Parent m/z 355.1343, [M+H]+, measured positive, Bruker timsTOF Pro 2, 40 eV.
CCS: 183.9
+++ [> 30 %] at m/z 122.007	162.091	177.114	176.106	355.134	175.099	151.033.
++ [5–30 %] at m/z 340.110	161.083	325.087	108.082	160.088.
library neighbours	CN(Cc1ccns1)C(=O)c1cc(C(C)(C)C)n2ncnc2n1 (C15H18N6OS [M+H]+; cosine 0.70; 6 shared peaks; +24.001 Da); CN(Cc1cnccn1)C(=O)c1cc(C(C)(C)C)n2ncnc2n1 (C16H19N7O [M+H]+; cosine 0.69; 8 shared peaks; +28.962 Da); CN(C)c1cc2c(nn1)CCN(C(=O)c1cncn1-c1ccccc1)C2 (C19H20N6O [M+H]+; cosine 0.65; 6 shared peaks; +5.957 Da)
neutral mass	354.1263
formula	C17H18N6OS
precursor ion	C17H19N6OS+
fragments	340.110 C16H16N6OS+, 325.087 C15H13N6OS+, 177.114 C9H13N4+, 175.099 C9H11N4+, 161.083 C8H9N4+, 160.088 C9H10N3+, 151.033 C7H7N2S+, 122.007 C6H4NS+
neutral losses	CH3 (a methyl radical) to 340.110
smiles	CN(Cc1cc(C#N)cs1)C(=O)c1cc(C(C)(C)C)n2ncnc2n1
name	7-tert-butyl-N-[(4-cyanothiophen-2-yl)methyl]-N-methyl-[1,2,4]triazolo[1,5-a]pyrimidine-5-carboxamide
